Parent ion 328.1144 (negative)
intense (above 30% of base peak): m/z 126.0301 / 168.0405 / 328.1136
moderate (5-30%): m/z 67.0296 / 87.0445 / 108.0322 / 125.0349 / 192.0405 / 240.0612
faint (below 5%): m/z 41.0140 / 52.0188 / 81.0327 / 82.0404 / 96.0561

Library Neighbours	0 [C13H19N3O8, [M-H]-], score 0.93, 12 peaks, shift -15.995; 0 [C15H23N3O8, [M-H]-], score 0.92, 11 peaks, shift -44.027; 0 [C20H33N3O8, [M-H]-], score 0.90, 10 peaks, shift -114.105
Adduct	[M-H]-
Neutral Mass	329.1223
Formula	C13H19N3O7
Class	Nucleosides, nucleotides, and analogues / Pyrimidine nucleosides
Smiles	CC(C)C(=O)OCC1OC(n2ccc(NO)nc2=O)C(O)C1O
Instrument	Orbitrap ID-X
Collision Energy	NCE 20
